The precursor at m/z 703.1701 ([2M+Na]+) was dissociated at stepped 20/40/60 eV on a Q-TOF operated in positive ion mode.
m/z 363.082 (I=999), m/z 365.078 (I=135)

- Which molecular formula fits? C15H20N2O3S2
- Determine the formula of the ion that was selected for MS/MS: C30H40N4NaO6S4+
